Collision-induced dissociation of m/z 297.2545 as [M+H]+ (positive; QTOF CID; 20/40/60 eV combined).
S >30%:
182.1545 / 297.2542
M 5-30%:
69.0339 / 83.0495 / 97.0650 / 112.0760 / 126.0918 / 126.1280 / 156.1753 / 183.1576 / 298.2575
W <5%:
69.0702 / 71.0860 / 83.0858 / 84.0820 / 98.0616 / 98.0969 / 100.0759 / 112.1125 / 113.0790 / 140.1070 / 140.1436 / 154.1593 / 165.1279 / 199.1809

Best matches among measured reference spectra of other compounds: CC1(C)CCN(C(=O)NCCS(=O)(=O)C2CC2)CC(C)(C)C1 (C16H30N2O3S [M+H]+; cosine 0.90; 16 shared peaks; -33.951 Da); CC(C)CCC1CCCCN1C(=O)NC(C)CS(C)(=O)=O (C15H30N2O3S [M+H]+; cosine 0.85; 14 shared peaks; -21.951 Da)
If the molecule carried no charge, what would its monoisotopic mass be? 296.2464
What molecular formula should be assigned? C17H32N2O2
Which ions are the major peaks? 182.1545 C11H20NO+; 126.0918 C7H12NO+; 112.0760 C6H10NO+; 83.0495 C5H7O+; 69.0339 C4H5O+
Degrees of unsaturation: 3
Structure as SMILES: C1OCCC(NC(=O)N2CCC(C)(C)CC(C)(C)C2)C1C
